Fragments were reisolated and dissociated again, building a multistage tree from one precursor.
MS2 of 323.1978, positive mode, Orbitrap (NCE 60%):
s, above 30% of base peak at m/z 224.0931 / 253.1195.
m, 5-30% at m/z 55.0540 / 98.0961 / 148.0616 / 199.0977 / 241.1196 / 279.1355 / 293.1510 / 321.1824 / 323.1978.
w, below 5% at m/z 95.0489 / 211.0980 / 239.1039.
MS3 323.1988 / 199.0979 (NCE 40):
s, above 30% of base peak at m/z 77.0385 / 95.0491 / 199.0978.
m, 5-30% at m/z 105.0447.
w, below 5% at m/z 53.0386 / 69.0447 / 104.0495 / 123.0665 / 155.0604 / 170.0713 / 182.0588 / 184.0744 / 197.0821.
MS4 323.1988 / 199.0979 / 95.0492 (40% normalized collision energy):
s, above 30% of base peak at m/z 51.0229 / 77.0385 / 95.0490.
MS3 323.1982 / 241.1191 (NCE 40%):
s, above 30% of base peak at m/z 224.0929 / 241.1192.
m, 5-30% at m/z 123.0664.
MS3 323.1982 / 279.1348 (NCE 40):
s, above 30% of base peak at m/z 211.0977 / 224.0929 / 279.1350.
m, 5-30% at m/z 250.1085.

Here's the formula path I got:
C18H23N6+, minus C7H12N2 gives C11H11N4+
C18H23N6+, minus C6H10 gives C12H13N6+
C18H23N6+, minus C3H8 gives C15H15N6+
- Adduct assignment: [M+H]+
- Top-ranked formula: C18H22N6
- Give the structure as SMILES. N(c1ccccc1)c1nc(N2CCC(C)CC2)nc2c1cnn2C
